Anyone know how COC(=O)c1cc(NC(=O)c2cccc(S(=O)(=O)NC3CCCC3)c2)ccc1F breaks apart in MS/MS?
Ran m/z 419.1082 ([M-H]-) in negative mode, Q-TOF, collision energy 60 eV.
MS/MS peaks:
LARGE, >30%	148.044 [C5H10NO2S-]
MEDIUM, 5-30%	271.065 213.060 195.069 194.025 192.045 [C13H6NO-] 174.020 [C9H4NO3-] 136.021 [C7H3FNO-] 135.013 64.970 [HO2S-] 63.963 [O2S-]
SMALL, <5%	239.039 212.050 211.044 194.032 192.050 93.997 [CH4NO2S-]
CCS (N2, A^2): 203.2
